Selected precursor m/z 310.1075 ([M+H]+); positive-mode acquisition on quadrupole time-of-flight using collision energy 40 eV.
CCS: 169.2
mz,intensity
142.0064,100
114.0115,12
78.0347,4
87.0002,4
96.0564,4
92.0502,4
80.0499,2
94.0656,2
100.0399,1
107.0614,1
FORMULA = C13H16ClN5O2
SMILES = COC1CN(C(=O)c2cc(Cl)cn2C)CC1c1c[nH]nn1
